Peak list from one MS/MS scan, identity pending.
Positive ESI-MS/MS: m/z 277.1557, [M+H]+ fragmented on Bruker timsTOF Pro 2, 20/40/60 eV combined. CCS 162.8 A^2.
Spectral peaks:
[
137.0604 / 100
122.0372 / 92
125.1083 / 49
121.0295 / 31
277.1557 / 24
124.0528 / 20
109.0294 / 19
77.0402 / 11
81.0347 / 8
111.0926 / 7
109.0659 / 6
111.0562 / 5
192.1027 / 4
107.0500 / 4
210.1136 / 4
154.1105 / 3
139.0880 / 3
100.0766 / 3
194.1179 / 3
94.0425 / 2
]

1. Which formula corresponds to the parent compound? C15H20N2O3
2. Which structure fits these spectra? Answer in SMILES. CCN(CC(C)C#N)C(=O)COc1ccccc1OC
